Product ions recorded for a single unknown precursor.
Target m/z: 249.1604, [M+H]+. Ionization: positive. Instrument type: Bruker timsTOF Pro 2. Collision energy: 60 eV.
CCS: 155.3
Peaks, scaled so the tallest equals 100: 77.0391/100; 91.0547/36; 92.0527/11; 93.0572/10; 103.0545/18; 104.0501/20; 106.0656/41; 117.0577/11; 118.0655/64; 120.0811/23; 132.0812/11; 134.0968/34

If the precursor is [M+H]+, then M = 249.1604 - 1.0073 = 248.1531 Da.
Considering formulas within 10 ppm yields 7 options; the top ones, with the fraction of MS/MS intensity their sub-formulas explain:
C7H20N8S -0.2 ppm, 6%
C14H20N2O2 +2.6 ppm, 97%
C7H17FN8O +8.8 ppm, 45%
Fragment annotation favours C14H20N2O2, with a +2.6 ppm error and RDBE of 6.
How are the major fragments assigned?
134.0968 C9H12N+, loss of C5H9NO2
118.0655 C8H8N+, loss of C6H13NO2
106.0656 C7H8N+, loss of C7H13NO2
91.0547 C7H7+, loss of C7H14N2O2
77.0391 C6H5+, loss of C8H16N2O2; phenyl
Substructure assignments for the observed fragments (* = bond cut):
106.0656 *CN(*)c1ccccc1
77.0391 *c1ccccc1
Identified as 2-(3-methyl-4-phenylpiperazin-1-yl)propanoic acid (C14H20N2O2); SMILES: CC(C(=O)O)N1CCN(c2ccccc2)C(C)C1
